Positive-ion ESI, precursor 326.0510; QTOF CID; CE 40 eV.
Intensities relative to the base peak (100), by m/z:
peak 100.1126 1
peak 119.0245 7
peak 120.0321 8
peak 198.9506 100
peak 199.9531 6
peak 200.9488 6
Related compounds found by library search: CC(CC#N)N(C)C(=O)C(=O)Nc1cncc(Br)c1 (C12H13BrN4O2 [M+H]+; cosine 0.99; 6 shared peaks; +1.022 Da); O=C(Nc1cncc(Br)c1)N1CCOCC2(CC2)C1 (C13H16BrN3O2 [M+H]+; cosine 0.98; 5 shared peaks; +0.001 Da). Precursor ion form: [M+H]+. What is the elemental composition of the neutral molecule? C13H16BrN3O2. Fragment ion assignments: 198.9506 C6H4BrN2O+, 120.0321 C6H4N2O+, 119.0245 C6H3N2O+. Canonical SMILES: C=C(C)CN(CC)C(=O)C(=O)Nc1cncc(Br)c1.
